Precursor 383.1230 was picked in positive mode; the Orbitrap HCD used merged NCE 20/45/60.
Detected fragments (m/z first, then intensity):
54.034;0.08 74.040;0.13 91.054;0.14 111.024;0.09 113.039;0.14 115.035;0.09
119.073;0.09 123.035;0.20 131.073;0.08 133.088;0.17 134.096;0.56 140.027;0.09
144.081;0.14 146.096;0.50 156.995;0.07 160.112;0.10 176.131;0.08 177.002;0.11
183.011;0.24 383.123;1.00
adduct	[M+H]+
formula	C18H20F2N2O3S
smiles	CN1CCN(S(=O)(=O)c2ccccc2OC(F)F)C(c2ccccc2)C1
